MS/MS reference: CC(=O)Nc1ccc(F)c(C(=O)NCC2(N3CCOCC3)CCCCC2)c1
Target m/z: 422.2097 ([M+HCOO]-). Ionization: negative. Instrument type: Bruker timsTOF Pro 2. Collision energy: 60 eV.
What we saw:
mz[82.030]=8
mz[90.035]=10 "C6H4N-"
mz[110.041]=68 "C6H5FN-"
mz[132.045]=100 "C8H6NO-"
mz[136.021]=15 "C7H3FNO-"
mz[151.043]=6
mz[152.051]=85 "C8H7FNO-"
mz[159.056]=7 "C9H7N2O-"
mz[165.047]=2 "C8H6FN2O-"
mz[173.036]=4
mz[188.060]=2
mz[215.083]=7 "C12H11N2O2-"
mz[334.193]=3
mz[376.202]=7 "C20H27FN3O3-"
Ion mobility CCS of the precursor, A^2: 202.8
